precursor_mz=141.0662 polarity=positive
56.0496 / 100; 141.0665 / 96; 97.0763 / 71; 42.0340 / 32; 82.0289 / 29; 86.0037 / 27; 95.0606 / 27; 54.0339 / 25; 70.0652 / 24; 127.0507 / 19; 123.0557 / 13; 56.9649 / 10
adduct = [M+H]+
neutral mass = 140.0586
formula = C6H8N2O2
neutral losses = CO2 (carbon dioxide) to 97.0763; CH2O2 (formic acid (or H2O + CO)) to 95.0606
smiles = Cc1ncn(C)c1C(=O)O
name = 1,4-Dimethyl-1H-imidazole-5-carboxylic acid
instrument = Orbitrap ID-X
collision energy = NCE 45
